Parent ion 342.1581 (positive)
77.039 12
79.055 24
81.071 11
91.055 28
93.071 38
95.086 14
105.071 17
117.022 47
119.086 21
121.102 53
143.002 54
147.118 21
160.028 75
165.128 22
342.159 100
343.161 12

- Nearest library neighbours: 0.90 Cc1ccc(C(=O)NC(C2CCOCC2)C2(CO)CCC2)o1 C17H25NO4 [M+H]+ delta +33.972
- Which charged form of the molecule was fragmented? [M+H]+
- Formula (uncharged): C16H24ClN3O3
- Predicted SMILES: Cn1ncc(Cl)c1C(=O)NC(C1CCOCC1)C1(CO)CCC1
- Instrument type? Bruker timsTOF Pro 2
- CE: stepped 20/40/60 eV
- Collision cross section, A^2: 183.8
